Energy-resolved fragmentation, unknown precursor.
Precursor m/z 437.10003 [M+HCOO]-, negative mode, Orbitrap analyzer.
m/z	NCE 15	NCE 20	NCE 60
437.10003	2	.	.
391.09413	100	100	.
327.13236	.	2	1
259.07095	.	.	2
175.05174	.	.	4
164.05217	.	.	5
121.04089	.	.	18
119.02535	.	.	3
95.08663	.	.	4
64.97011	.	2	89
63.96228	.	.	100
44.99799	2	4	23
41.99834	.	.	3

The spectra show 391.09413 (C16H18F3N2O4S-) as the strongest signal at low energy, with 63.96228 (O2S-) taking its place at high energy.
{"formula": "C16H19F3N2O4S", "smiles": "O=C(NCc1ccc(OCC(F)(F)F)nc1)C1CC12CCS(=O)(=O)CC2"}
